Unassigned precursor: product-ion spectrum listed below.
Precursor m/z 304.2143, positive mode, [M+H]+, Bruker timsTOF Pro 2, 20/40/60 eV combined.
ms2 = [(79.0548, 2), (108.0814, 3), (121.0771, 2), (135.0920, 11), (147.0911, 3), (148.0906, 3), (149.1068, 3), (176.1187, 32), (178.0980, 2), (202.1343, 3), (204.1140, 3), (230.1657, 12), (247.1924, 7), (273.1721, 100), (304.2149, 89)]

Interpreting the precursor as [M+H]+ gives M = 304.2143 - 1.0073, i.e. 303.2070 Da.
Mass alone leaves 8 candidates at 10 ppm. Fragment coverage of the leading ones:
C13H26FN5O2 -0.1 ppm, 68%
C14H30N3O2P -1.8 ppm, 60%
C16H25N5O +3.7 ppm, 99%
C15H29NO5 +8.1 ppm, 57%
Scoring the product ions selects C16H25N5O (mass error +3.7 ppm, RDBE 7).
So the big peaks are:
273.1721 C15H21N4O+, loss of methylamine (CH5N)
247.1924 C14H23N4+, loss of C2H3NO
230.1657 C14H20N3+, loss of C2H6N2O
202.1343 C12H16N3+, loss of C4H10N2O
176.1187 C10H14N3+, loss of C6H12N2O
149.1068 C9H13N2+, loss of C7H13N3O
135.0920 C8H11N2+, loss of C8H15N3O
Likely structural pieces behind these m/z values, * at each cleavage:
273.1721 *C(=O)NC1CCN(c2nc(C)nc3c2CCCC3)CC1
247.1924 *NC1CCN(c2nc(C)nc3c2CCCC3)CC1
230.1657 *C1CCN(c2nc(C)nc3c2CCCC3)CC1
149.1068 *c1nc(C)nc2c1CCCC2
Verdict: CNC(=O)NC1CCN(c2nc(C)nc3c2CCCC3)CC1 (formula C16H25N5O).
Alternative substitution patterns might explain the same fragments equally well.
